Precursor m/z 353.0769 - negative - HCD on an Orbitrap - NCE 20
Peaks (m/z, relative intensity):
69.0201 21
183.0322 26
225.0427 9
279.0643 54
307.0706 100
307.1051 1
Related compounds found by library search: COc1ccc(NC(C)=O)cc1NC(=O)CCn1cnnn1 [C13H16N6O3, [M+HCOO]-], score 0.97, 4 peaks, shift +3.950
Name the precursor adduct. [M+HCOO]-
Which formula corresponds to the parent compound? C12H13ClN6O2
What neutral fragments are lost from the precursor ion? CH2O2 (formic acid from the adduct) to 307.0706
Candidate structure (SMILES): CNC(=O)c1cc(NC(=O)CCn2cnnn2)ccc1Cl
